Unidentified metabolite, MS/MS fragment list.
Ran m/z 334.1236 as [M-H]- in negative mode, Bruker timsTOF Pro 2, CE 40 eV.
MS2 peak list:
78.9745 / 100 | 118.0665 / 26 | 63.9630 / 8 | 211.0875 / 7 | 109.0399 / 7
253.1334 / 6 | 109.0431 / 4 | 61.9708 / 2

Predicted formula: C16H21N3O3S. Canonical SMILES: CC(C)n1cccc1C(=O)NCc1ccc(CS(N)(=O)=O)cc1.
